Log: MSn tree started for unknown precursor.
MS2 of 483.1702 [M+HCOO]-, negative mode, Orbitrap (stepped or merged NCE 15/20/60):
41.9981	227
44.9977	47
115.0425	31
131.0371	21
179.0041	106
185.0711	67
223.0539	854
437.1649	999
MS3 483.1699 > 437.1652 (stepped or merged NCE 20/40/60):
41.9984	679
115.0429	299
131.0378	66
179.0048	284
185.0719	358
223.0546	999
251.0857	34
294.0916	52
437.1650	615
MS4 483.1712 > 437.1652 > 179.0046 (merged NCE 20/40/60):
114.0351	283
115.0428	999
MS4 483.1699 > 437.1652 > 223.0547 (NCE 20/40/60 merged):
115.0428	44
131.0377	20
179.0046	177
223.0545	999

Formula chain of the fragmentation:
C24H27N4O5S- -(CH2O2)-> C23H25N4O3S- -(C13H14N2O)-> C10H11N2O2S-
{"formula": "C23H26N4O3S", "name": "5-(DIMETHYLSULFAMOYL)-1-ETHYL-N-[2-(1H-INDOL-3-YL)ETHYL]-1H-INDOLE-2-CARBOXAMIDE", "smiles": "CCn1c(C(=O)NCCc2c[nH]c3ccccc23)cc2cc(S(=O)(=O)N(C)C)ccc21"}
